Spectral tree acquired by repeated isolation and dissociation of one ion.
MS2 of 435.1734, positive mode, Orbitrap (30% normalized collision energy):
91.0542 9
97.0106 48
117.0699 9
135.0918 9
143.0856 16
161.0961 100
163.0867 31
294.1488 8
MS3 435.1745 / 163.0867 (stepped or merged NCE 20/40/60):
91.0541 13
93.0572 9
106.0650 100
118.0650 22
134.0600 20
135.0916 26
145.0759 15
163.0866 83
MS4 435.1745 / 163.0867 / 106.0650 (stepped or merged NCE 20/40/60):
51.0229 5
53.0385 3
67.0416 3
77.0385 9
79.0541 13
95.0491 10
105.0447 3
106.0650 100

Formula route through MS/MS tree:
C25H27N2O3S+, minus C16H16O2S gives C9H11N2O+, minus C2H3NO gives C7H8N+
ADDUCT	[M+H]+
FORMULA	C25H26N2O3S
SMILES	O=C(Cc1ccc(NC(=O)C2(c3ccccc3)CCOCC2)cc1)NCc1cccs1
